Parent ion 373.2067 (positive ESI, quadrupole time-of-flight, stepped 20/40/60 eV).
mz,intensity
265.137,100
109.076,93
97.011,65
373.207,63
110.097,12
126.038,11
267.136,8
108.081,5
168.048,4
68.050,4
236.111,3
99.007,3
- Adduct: [M+H]+
- Formulas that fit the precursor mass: C15H31F2N2O4P (+1.3 ppm), C20H28N4OS (+2.8 ppm), C16H28N4O6 (-3.9 ppm), C13H25FN10S (+6.9 ppm); 57 CHNOPSFCl formulas within 10 ppm
- Elemental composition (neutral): C20H28N4OS
- Fragment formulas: 265.137 C14H21N2OS+, 168.048 C8H10NOS+, 126.038 C6H8NS+, 110.097 C7H12N+, 109.076 C6H9N2+, 108.081 C7H10N+, 97.011 C5H5S+, 68.050 C4H6N+
- Structure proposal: CC(=O)N(Cc1ccsc1)C1CC12CCN(Cc1c(C)n[nH]c1C)CC2
